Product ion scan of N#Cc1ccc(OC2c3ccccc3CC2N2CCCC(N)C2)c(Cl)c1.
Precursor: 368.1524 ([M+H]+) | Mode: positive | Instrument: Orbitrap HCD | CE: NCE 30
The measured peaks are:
56.0495 3 C3H6N+
57.0573 40 C3H7N+
58.0652 2 C3H8N+
70.0651 4 C4H8N+
83.0729 2 C5H9N+
84.0807 100 C5H10N+
99.0917 3 C5H11N2+
100.0995 20 C5H12N2+
116.0621 11 C9H8+
198.1279 25 C14H16N+
199.1357 14 C14H17N+
215.1547 7 C14H19N2+
351.1258 13 C21H20ClN2O+
